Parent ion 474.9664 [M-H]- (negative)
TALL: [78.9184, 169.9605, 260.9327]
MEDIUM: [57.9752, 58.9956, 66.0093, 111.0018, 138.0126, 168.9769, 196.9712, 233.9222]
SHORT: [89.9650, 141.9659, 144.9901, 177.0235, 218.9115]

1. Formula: C14H17BrN6O2S3
2. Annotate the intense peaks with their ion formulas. 218.9115 C6H4BrO2S-; 138.0126 C5H4N3S-; 111.0018 C4H3N2S-; 78.9184 Br-; 58.9956 C2H3S-
3. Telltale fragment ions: 78.9184 = bromide
4. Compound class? Benzenoids > Benzene and substituted derivatives > Benzenesulfonamides
5. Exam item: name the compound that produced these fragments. Ebrotidine
6. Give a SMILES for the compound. NC(N)=Nc1nc(CSCCN=CNS(=O)(=O)c2ccc(Br)cc2)cs1
7. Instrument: Orbitrap ID-X
8. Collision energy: 60% (normalized)
